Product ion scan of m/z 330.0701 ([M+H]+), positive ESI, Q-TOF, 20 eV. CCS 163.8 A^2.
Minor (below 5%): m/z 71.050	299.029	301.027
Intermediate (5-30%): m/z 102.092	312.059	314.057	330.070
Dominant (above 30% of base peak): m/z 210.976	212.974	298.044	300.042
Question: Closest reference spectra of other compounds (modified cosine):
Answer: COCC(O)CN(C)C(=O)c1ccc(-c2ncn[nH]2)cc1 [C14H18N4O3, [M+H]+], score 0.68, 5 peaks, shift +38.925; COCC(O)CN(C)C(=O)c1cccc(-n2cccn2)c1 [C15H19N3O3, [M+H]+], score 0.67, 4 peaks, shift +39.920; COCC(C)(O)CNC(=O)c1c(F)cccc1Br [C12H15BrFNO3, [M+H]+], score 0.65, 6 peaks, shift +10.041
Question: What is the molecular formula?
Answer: C14H20BrNO3
Question: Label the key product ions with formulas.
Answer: 312.059 C14H19BrNO2+, 298.044 C13H17BrNO2+, 210.976 C9H8BrO+, 102.092 C5H12NO+
Question: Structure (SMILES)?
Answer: C(C(O)COC)N(C)C(=O)c1cc(C)cc(C)c1Br
